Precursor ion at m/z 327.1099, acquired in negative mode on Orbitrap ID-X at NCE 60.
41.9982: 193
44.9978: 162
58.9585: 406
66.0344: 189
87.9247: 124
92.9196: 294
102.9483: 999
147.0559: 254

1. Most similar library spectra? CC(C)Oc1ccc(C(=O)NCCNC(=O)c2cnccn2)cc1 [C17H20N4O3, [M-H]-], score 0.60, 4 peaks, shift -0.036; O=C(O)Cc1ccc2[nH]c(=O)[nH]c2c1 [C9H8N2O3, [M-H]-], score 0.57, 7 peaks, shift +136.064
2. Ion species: [M+HCOO]-
3. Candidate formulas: C15H14N4O2 (+0.1 ppm), C12H18ClF3N2 (+2.3 ppm), C10H17F3N4S (-3.2 ppm), C10H14F4N4O (+4.7 ppm); 14 CHNOPSFCl formulas within 5 ppm
4. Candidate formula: C15H14N4O2
